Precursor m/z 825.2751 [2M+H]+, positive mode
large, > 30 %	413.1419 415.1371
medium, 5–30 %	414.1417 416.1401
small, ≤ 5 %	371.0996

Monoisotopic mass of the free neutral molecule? 412.1336
What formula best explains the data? C18H25ClN4O3S
Instrument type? Bruker timsTOF Pro 2
Which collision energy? 40 eV
CCS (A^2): 273.1
